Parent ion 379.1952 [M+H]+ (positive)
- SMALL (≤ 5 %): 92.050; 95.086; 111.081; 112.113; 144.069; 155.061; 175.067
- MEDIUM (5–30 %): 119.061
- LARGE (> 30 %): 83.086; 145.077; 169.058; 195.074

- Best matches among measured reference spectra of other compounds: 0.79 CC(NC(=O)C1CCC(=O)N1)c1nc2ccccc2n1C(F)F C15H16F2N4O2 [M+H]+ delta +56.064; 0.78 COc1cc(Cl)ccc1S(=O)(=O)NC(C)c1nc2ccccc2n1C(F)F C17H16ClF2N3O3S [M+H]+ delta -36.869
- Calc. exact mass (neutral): 378.1867
- Which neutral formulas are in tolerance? C22H26N4S (+0.3 ppm), C10H26F3N8O2P (+2.9 ppm), C19H24F2N4O2 (+3.1 ppm), C19H30N4S2 (-8.6 ppm); 70 CHNOPSFCl formulas within 10 ppm
- Give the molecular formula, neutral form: C19H24F2N4O2
- Compound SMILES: FC(F)n1c(C(C)NC(=O)CNC(=O)C2CCCCC2)nc2ccccc21
- Which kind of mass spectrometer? Bruker timsTOF Pro 2
- Which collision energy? 60 eV
- CCS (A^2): 185.9
